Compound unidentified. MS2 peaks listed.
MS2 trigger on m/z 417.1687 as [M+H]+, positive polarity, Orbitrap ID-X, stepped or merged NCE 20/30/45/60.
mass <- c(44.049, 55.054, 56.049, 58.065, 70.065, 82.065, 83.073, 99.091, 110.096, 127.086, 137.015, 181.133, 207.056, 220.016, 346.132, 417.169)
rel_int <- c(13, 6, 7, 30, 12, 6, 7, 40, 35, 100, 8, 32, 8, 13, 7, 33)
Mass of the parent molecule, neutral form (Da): 416.1615. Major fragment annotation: 220.016 C11H7ClNO2+, 181.133 C10H17N2O+, 127.086 C6H11N2O+, 110.096 C7H12N+, 99.091 C5H11N2+, 70.065 C4H8N+, 58.065 C3H8N+, 44.049 C2H6N+. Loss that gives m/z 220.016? C10H19N3O. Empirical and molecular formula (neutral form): C21H25ClN4O3. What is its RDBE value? 11. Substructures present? amide; lactam; tertiary amine; benzene ring; piperidine; aryl chloride. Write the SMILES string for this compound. CN1CCC(N2CCC(NC(=O)Cc3coc(-c4ccc(Cl)cc4)n3)CC2)C1=O.
